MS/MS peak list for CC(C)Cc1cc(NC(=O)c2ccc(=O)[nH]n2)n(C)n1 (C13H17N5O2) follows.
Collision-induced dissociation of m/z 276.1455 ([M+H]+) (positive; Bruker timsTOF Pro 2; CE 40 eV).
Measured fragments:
[
1) {97.040, 19}
2) {122.035, 2}
3) {124.051, 43}
4) {137.059, 11}
5) {180.114, 100}
]
Collision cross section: 170.7
